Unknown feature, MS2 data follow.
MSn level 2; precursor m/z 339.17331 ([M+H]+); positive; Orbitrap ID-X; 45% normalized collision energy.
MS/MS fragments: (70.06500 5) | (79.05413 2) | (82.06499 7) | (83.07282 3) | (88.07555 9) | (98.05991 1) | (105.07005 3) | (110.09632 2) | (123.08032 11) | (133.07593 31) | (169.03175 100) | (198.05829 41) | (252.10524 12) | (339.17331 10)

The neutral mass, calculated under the [M+H]+ assumption, is 339.17331 - 1.0073 = 338.1660 Da.
Even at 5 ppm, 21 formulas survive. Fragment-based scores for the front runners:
C17H26N2O3S -1.1 ppm, 100%
C15H20F2N6O -1.9 ppm, 100%
C11H27N6O2PS +1.9 ppm, 86%
Fragments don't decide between C17H26N2O3S and C15H20F2N6O here. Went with C17H26N2O3S (-1.1 ppm, RDBE 6).
MS2 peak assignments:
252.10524 C13H18NO2S+, loss of C4H9NO
198.05829 C9H12NO2S+, loss of C8H15NO
169.03175 C8H9O2S+, loss of C9H18N2O
123.08032 C8H11O+, loss of C9H16N2O2S
88.07555 C4H10NO+, loss of C13H17NO2S
Structure: CCc1ccc(S(=O)(=O)N2CCC(N3CCC(O)C3)CC2)cc1 (C17H26N2O3S).
